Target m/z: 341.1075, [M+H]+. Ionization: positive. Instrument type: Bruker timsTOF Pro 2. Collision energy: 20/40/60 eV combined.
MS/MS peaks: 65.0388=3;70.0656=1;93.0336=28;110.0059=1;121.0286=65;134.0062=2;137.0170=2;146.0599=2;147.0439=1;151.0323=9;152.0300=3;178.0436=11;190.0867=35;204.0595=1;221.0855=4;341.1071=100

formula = C17H16N4O2S
name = 3-(4-{thieno[3,2-d]pyrimidin-4-yl}piperazine-1-carbonyl)phenol
smiles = O=C(c1cccc(O)c1)N1CCN(c2ncnc3ccsc23)CC1
